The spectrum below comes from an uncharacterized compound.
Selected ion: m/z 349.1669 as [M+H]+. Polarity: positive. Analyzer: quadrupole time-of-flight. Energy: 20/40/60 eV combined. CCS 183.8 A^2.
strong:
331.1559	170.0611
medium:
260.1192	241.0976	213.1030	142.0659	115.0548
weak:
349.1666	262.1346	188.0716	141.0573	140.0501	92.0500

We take [M+H]+, so the intact neutral weighs 349.1669 - 1.0073 = 348.1596 Da.
Within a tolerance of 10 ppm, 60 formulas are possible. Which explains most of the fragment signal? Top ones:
C17H21FN4O3 -0.4 ppm, 96%
C18H25N2O3P -1.9 ppm, 100%
C19H25ClN2O2 -2.4 ppm, 89%
C11H22FN8O2P +2.5 ppm, 100%
C20H20N4O2 +2.9 ppm, 100%
Coverage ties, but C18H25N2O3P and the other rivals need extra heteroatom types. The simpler C20H20N4O2 is right (+2.9 ppm; RDBE 13).
Given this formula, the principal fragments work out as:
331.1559 C20H19N4O+, loss of water (H2O)
241.0976 C14H13N2O2+, loss of C6H8N2
213.1030 C13H13N2O+, loss of C7H8N2O
170.0611 C11H8NO+, loss of C9H13N3O
142.0659 C10H8N+, loss of C10H13N3O2
Give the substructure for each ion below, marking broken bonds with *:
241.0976 *C(=O)CN(C)C(=O)c1cccc2ccc(C)nc12
213.1030 *CN(C)C(=O)c1cccc2ccc(C)nc12
170.0611 *C(=O)c1cccc2ccc(C)nc12
142.0659 *c1cccc2ccc(C)nc12
Compound: c1cc(C)cnc1NC(=O)CN(C)C(=O)c1cccc2ccc(C)nc12; Formula: C20H20N4O2
